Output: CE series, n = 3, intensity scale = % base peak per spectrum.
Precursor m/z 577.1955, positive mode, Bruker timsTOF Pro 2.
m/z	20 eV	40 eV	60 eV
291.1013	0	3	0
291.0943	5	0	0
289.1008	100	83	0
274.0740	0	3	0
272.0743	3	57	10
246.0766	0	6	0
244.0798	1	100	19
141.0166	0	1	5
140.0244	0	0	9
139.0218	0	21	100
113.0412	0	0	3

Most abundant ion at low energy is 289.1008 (C15H17N2O2S+); at high energy it is 139.0218 (C7H7OS+).
1. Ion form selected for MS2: [2M+H]+
2. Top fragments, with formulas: 289.1008 C15H17N2O2S+; 272.0743 C15H14NO2S+; 244.0798 C14H14NOS+; 139.0218 C7H7OS+
3. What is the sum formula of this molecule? C15H16N2O2S
4. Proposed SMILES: Cc1cc(C(=O)Nc2ccc(CC(N)=O)cc2)sc1C
